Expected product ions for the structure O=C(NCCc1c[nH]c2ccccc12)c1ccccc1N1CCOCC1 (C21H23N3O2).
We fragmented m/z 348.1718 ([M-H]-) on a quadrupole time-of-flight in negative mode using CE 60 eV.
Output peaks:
92.0505 47
93.0349 100
106.0665 11
116.0507 42
118.0300 56
118.0663 70
130.0659 15
134.0609 8
136.0406 44
142.0673 21
143.0613 20
144.0459 87
145.0407 39
158.0632 28
159.0570 10
161.0733 14
